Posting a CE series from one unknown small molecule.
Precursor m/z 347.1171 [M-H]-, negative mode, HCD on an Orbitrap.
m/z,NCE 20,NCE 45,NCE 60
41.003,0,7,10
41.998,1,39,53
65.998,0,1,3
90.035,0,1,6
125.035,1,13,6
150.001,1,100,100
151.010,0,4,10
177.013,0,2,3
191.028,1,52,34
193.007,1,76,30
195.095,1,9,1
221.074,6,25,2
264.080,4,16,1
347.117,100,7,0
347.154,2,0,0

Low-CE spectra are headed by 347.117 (C16H19N4O3S-); high-CE spectra are headed by 150.001 (C7H4NOS-).
FRAGMENTS: 264.080 C12H14N3O2S-; 221.074 C11H13N2OS-; 193.007 C8H5N2O2S-; 191.028 C9H7N2OS-; 150.001 C7H4NOS-; 125.035 C5H5N2O2-; 41.998 CNO-
FORMULA: C16H20N4O3S
SMILES: C1CN(C(C)C)Cc2sc(NC(=O)c3cc(C)on3)c(C(N)=O)c21
